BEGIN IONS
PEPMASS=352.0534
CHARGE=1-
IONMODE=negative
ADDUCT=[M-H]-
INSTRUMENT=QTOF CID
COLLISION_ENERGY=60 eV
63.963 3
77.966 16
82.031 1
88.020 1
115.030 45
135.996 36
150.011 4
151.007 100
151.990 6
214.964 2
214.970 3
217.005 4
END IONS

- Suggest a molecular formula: C15H16ClN3O3S
- What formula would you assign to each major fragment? 214.970 C7H4ClN2O2S-; 135.996 C7H3ClN-; 77.966 NO2S-
- Which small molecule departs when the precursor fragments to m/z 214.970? C8H11NO
- What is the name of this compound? 3-chloro-2-cyano-N-{6-oxo-5-azaspiro[3.5]nonan-9-yl}benzene-1-sulfonamide
- Annotation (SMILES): N#Cc1c(Cl)cccc1S(=O)(=O)NC1CCC(=O)NC12CCC2
